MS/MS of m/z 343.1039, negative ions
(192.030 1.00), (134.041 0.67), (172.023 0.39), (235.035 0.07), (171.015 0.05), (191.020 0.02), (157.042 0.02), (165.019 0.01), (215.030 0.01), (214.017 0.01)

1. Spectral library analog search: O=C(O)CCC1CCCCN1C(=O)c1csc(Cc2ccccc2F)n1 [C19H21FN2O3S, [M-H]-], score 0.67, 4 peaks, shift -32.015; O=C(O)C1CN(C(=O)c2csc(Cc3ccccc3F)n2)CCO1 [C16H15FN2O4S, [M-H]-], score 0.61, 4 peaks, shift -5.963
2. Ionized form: [M-H]-
3. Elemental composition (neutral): C17H17FN4OS
4. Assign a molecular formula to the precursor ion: C17H16FN4OS-
5. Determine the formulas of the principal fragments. 235.035 C11H8FN2OS-; 192.030 C10H7FNS-; 172.023 C10H6NS-
6. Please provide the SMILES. Cn1nccc1CCNC(=O)c1cnc(Cc2ccccc2F)s1
7. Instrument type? Bruker timsTOF Pro 2
8. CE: 40 eV
9. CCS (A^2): 188.4
